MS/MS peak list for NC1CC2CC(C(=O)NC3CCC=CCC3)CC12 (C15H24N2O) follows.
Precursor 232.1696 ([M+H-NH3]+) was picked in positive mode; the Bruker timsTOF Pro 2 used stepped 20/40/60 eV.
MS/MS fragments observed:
[67.055, 135];
[77.039, 139];
[91.055, 59];
[93.071, 160];
[95.086, 644];
[121.066, 56];
[138.092, 179];
[232.170, 1000]
